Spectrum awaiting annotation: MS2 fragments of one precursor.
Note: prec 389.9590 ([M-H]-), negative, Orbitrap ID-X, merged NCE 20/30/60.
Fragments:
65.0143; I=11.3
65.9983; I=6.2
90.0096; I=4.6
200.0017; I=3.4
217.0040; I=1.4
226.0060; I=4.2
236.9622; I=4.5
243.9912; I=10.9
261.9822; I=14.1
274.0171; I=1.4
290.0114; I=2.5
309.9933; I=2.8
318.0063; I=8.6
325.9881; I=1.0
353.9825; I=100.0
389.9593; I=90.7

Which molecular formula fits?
C17H8Cl3N3O2
Annotated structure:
N#CC(=C(O)c1ccc(Cl)cc1Cl)c1nc2cc(Cl)ccc2c(=O)[nH]1
Identified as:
Ciliobrevin D
